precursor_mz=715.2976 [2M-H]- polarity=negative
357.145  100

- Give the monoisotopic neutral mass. 358.1529
- Which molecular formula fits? C19H22N2O5
- How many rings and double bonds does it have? 10
- MS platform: Bruker timsTOF Pro 2
- Collision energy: 20 eV
- Collision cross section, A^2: 261.0
